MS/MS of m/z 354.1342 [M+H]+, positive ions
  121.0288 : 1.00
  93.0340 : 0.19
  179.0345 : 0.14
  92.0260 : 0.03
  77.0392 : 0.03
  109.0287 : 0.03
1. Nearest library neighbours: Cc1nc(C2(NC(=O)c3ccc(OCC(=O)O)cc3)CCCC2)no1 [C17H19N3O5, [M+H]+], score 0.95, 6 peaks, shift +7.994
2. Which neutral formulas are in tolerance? C10H23ClF3N5OS (+1.5 ppm), C20H19NO5 (+1.7 ppm), C10H18ClF2N9O (-6.1 ppm), C19H20N3O2P (-6.8 ppm), C15H23Cl2F2N3 (+9.1 ppm); 75 CHNOPSFCl formulas within 10 ppm
3. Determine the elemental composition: C20H19NO5
4. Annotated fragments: 179.0345 C9H7O4+; 121.0288 C7H5O2+; 93.0340 C6H5O+
5. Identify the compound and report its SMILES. O=C(O)COc1ccc(C(=O)N2CCC3(C2)OCc2ccccc23)cc1
6. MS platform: Bruker timsTOF Pro 2
7. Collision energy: 60 eV
8. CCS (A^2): 189.4
